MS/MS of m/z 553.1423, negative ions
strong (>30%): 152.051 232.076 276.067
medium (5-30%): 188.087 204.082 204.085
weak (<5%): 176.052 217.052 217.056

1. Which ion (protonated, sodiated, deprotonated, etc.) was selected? [2M-H]-
2. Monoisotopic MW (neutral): 277.0750
3. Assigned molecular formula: C14H12FNO4
4. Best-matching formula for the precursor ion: C28H23F2N2O8-
5. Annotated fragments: 276.067 C14H11FNO4-, 188.087 C12H11FN-, 152.051 C8H7FNO-
6. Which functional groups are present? carboxylic acid, amide, benzene ring, furan, aryl fluoride
7. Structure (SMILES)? O=C(NCc1ccc(C(=O)O)o1)c1cc(C)cc(F)c1
8. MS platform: Bruker timsTOF Pro 2
9. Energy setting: 20/40/60 eV combined
10. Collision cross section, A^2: 226.0
